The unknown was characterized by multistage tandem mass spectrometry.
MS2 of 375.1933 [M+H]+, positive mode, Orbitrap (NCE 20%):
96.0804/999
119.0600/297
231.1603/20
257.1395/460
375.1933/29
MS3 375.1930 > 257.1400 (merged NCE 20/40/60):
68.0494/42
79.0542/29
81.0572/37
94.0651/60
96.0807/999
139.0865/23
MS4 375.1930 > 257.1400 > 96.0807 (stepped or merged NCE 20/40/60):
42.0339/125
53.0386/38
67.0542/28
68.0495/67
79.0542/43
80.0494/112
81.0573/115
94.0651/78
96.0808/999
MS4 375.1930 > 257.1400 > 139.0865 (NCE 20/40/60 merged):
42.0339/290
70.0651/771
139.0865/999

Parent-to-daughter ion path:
C21H23N6O+ -(C7H6N2)-> C14H17N4O+ -(C8H7N3O)-> C6H10N+
C21H23N6O+ -(C7H6N2)-> C14H17N4O+ -(C7H6N2)-> C7H11N2O+
Formula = C21H22N6O
Class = Benzenoids > Benzene and substituted derivatives > N-phenylureas
Smiles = CN1CCC(NC(=O)Nc2ccc(C#N)cc2)CC1c1nc2ccccc2[nH]1
Name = Glasdegib
